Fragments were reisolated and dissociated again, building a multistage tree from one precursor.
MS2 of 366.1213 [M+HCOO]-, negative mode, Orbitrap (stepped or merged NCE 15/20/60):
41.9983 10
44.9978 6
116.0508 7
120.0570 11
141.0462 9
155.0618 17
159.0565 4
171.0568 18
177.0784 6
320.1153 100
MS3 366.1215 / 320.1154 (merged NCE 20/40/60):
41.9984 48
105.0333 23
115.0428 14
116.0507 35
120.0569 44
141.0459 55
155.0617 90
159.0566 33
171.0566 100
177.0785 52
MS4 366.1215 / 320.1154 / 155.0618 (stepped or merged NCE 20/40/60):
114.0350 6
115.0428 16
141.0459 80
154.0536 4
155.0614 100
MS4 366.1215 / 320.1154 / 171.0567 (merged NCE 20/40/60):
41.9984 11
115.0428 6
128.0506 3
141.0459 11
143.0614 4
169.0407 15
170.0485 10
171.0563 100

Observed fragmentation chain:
C18H16N5O4-, minus CH2O2 gives C17H14N5O2-, minus C7H7N3O2 gives C10H7N2-
C18H16N5O4-, minus CH2O2 gives C17H14N5O2-, minus C7H7N3O gives C10H7N2O-
Question: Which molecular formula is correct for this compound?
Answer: C17H15N5O2
Question: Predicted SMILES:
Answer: Cn1cccc1-c1noc(CNC(=O)c2ccc3[nH]ccc3c2)n1
